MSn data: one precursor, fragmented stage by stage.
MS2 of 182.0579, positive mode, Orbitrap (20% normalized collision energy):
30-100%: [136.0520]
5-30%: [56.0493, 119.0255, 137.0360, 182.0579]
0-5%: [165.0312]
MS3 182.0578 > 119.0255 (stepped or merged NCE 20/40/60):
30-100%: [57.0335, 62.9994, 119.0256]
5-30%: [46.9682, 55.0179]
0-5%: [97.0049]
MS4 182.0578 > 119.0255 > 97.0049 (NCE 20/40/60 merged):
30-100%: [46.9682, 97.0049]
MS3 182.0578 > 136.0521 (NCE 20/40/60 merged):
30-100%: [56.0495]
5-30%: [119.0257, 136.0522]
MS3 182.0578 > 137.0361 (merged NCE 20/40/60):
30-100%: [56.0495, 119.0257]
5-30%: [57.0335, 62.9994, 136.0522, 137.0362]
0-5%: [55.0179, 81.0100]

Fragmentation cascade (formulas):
C5H13NO4P+ -(CH5NO2)-> C4H8O2P+
C5H13NO4P+ -(CH2O2)-> C4H11NO2P+
C5H13NO4P+ -(CH3NO)-> C4H10O3P+
By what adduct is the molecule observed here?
[M+H]+
What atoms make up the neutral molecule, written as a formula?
C5H12NO4P
Annotated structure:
CP(=O)(O)CCC(N)C(=O)O
Assigned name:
Phosphinothricin
What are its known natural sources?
Streptomyces hygroscopicus, Streptomyces viridochromogenes
